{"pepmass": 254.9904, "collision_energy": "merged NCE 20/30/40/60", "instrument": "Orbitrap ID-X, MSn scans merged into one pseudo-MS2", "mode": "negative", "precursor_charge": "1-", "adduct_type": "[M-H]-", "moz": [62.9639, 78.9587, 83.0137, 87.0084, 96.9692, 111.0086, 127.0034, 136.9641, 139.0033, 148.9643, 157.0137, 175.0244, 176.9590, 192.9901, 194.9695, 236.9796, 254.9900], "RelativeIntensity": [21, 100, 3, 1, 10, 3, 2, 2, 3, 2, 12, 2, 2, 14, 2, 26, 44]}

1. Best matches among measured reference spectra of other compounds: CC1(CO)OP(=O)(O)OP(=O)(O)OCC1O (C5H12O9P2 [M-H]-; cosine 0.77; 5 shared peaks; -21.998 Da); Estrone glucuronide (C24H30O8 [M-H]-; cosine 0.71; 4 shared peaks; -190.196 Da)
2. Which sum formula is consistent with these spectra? C6H9O9P
3. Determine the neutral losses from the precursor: H2O (water) to 236.9796
4. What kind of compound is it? Organoheterocyclic compounds > Dihydrofurans > Furanones
5. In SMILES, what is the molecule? O=C1OC(C(O)CO)C(O)=C1OP(=O)(O)O
6. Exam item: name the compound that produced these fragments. L-Ascorbic acid 2-phosphate
